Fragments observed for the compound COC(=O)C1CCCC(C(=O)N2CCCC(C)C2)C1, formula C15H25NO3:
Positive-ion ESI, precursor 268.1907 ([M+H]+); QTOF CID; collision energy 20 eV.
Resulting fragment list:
# 质荷比, 相对强度
100.1128, 90
109.0653, 22
126.0926, 34
141.0918, 47
169.0867, 92
208.1702, 470
236.1651, 999
268.1913, 173
